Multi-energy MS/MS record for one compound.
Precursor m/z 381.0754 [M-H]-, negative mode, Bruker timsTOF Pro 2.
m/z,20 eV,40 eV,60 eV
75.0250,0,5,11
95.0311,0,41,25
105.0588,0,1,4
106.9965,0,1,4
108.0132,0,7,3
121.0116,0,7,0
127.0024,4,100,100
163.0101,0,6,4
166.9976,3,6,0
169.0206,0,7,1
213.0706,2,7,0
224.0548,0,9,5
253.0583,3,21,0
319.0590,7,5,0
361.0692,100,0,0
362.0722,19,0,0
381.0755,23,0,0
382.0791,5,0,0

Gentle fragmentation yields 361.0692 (C17H17N2O3S2-) as the main ion, while stronger fragmentation makes 127.0024 (C6H4FS-) the main ion.
FRAGMENTS: 361.0692 C17H17N2O3S2-; 127.0024 C6H4FS-; 95.0311 C6H4F-
FORMULA: C17H19FN2O3S2
SMILES: Cc1ccc(NC(=O)CSc2ccccc2F)cc1S(=O)(=O)N(C)C
